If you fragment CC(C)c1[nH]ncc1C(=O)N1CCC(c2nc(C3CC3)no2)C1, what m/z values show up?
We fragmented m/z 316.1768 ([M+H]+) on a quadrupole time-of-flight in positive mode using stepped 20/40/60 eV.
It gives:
> 30 %: 137.072 [C7H9N2O+]
5–30 %: 109.041 [C5H5N2O+] 180.114 [C9H14N3O+]
≤ 5 %: 81.045 [C4H5N2+] 109.077 [C6H9N2+] 119.061 [C7H7N2+] 121.041 [C6H5N2O+] 122.048 316.177 [C16H22N5O2+]
CCS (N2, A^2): 174.5
